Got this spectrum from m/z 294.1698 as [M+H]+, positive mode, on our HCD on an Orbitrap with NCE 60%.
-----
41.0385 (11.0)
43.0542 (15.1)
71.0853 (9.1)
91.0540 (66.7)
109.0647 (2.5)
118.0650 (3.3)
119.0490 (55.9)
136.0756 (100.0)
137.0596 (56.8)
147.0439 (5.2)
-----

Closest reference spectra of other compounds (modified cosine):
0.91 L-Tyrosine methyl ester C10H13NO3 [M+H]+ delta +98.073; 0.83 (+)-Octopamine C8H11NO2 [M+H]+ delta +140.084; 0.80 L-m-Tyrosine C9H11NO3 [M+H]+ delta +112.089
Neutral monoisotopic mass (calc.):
293.1627
Top-ranked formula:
C16H23NO4
Anyone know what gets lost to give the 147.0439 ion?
C7H17NO2
Which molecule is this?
Defensamide
Inferred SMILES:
CCCCCC(=O)NC(Cc1ccc(O)cc1)C(=O)OC
